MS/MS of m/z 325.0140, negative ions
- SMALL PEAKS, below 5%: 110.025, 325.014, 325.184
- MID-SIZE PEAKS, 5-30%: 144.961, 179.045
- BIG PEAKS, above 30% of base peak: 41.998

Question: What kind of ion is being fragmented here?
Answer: [M-H]-
Question: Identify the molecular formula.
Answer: C14H12Cl2N2O3
Question: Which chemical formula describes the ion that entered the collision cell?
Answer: C14H11Cl2N2O3-
Question: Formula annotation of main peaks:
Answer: 179.045 C8H7N2O3-, 144.961 C6H3Cl2-, 41.998 CNO-
Question: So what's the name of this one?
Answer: N-(2-{[(2,4-dichlorophenyl)carbonyl]amino}ethyl)furan-2-carboxamide
Question: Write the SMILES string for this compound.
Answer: O=C(NCCNC(=O)c1ccc(Cl)cc1Cl)c1ccco1
Question: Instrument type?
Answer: Orbitrap ID-X
Question: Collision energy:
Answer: 30% (normalized)
